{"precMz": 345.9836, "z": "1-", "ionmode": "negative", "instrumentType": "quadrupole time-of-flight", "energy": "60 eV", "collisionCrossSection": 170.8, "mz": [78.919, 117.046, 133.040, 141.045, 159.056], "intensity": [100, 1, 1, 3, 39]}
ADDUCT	[M-H]-
FORMULA	C14H10BrN3O3
FRAGMENTS	78.919 Br-
DIAGNOSTIC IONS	78.919 = bromide
SMILES	CC(=O)Nc1ccccc1-c1noc(-c2coc(Br)c2)n1
NAME	N-{2-[5-(5-bromofuran-3-yl)-1,2,4-oxadiazol-3-yl]phenyl}acetamide
